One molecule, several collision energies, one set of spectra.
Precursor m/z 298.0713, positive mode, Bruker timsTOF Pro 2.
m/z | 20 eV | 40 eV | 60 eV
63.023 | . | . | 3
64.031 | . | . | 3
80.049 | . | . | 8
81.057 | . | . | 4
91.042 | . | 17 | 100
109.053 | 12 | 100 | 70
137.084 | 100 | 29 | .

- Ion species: [M+H]+
- Formula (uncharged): C14H13F2NO2S
- Structure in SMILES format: CCOc1cccc(CS(=O)c2cc(F)ccc2F)n1
